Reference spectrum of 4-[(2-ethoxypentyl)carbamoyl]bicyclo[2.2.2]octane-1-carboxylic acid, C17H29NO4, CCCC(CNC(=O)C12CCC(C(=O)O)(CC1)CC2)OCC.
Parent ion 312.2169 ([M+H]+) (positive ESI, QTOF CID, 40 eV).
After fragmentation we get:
abundant (> 30 %)	107.086 [C8H11+] / 153.091 [C9H13O2+] / 198.113 [C10H16NO3+]
less abundant (5–30 %)	79.055 [C6H7+] / 81.070 [C6H9+] / 111.045 [C6H7O2+] / 125.096 [C8H13O+] / 135.081 [C9H11O+]
